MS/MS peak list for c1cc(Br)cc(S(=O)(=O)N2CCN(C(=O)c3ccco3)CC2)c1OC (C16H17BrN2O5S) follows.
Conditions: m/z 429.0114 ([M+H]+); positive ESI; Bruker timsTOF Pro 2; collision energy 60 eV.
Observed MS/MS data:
strong (>30%): 95.0129
medium (5-30%): 154.9490 78.0463 68.0499
weak (<5%): 112.0396 84.0679 83.0604 77.0382
Collision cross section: 186.6
